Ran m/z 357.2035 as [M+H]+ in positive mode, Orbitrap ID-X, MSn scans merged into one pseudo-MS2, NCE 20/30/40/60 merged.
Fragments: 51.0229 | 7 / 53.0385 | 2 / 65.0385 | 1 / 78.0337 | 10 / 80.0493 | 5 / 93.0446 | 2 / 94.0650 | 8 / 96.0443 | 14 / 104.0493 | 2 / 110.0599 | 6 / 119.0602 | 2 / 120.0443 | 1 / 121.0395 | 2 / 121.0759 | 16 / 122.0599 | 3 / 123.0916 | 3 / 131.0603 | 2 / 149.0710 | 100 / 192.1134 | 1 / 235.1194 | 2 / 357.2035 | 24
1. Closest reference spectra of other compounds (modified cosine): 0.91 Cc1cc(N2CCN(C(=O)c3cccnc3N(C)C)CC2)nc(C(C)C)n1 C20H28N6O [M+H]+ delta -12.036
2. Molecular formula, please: C18H24N6O2
3. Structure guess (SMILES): CN(C)c1ncccc1C(=O)NCC1CCC(c2nc(C3CC3)n[nH]2)O1
